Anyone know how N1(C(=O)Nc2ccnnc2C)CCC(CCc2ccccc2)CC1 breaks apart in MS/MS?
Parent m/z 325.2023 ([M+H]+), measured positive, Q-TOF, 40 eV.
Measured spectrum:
[91.0552:44] = C7H7+,
[111.0561:8] = C5H7N2O+,
[117.0705:27] = C9H9+,
[129.0706:5] = C10H9+,
[131.0863:20] = C10H11+,
[136.0515:100] = C6H6N3O+,
[145.1019:9] = C11H13+,
[190.1600:35] = C13H20N+
CCS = 190.2
